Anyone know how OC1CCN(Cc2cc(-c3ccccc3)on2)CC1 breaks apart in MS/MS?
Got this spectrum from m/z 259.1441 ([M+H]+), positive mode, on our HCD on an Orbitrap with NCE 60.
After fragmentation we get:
**big peaks (over 30%)** 44.0494 [C2H6N+] / 114.0911
**mid-size peaks (5 to 30%)** 96.0805 / 205.0772 / 71.0489 [C4H7O+] / 70.0649 [C4H8N+]
